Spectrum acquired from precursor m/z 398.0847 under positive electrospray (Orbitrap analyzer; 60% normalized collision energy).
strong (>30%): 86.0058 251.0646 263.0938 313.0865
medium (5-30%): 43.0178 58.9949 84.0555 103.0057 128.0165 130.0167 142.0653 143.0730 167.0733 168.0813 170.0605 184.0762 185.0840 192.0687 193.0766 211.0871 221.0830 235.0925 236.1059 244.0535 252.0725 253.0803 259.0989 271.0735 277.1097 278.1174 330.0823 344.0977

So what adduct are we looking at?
[M+H]+
Formulas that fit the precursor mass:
C12H22ClF2NO7S (+0.2 ppm), C24H15NO3S (+0.4 ppm), C19H16ClN5OS (+2.6 ppm); 92 CHNOPSFCl formulas within 5 ppm
Molecular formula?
C19H16ClN5OS
Any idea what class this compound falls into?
Organic nitrogen compounds > Organonitrogen compounds > Amines
Functional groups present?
alcohol; aniline nitrogen; benzene ring; thiazole; pyrimidine; aryl chloride; alkyne
Connectivity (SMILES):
CC(O)(C#Cc1ccc2c(c1)N(c1nc(N)ncc1Cl)CC2)c1nccs1
